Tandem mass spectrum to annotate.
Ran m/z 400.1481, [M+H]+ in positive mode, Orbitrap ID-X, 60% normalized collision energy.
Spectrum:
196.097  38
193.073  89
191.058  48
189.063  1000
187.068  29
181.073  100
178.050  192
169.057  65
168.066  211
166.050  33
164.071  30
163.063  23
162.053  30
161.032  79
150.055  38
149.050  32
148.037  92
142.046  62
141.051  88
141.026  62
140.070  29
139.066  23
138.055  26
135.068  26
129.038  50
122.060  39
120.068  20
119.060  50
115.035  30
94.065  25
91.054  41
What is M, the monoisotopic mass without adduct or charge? 399.1406. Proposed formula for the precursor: C18H21F3N3O4+. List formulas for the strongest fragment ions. 189.063 C8H8F3N2+; 178.050 C9H8NO3+; 168.066 C8H10NO3+. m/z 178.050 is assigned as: C9H8NO3+. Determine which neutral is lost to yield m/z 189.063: C10H13NO4. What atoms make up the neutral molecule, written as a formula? C18H20F3N3O4. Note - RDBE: 9. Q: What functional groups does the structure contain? amide, methoxy, benzene ring, pyrazole, trifluoromethyl. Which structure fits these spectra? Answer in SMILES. COc1cc(NC(=O)Cn2nc(C(F)(F)F)c3c2CCC3)cc(OC)c1OC.
